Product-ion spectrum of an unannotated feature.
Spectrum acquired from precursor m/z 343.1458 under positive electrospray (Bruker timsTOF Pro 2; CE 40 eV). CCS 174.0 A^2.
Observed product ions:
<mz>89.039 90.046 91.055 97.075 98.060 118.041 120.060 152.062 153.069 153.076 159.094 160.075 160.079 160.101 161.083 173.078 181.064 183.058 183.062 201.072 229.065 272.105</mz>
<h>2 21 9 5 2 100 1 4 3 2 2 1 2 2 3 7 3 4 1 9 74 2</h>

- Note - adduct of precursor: [M+H]+
- Molecule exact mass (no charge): 342.1380
- Which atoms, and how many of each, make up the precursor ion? C19H20FN2O3+
- Which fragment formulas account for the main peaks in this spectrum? 229.065 C14H10FO2+; 201.072 C13H10FO+; 118.041 C8H6O+; 97.075 C5H9N2+; 90.046 C7H6+
- m/z 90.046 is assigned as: C7H6+
- Which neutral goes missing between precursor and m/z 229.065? C5H10N2O
- Elemental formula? C19H19FN2O3
- Determine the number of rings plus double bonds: 11
- Present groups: amide; lactam; benzene ring; aryl fluoride
- Enter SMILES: O=C1CCN(C(=O)c2cccc(COc3cccc(F)c3)c2)CCN1
- What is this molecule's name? 1-{3-[(3-fluorophenoxy)methyl]benzoyl}-1,4-diazepan-5-one
